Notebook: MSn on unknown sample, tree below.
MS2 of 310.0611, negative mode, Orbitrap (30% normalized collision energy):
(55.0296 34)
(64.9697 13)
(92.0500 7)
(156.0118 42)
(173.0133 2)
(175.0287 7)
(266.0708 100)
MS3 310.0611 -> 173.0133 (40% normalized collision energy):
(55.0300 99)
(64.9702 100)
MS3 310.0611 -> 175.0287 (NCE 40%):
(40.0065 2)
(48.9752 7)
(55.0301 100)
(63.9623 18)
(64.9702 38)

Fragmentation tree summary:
C11H12N5O4S- -(C7H7NO2)-> C4H5N4O2S-
C11H12N5O4S- -(C7H5NO2)-> C4H7N4O2S-
adduct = [M-H]-
formula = C11H13N5O4S
smiles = Cc1ncc(S(=O)(=O)NCc2nncn2C)cc1C(=O)O
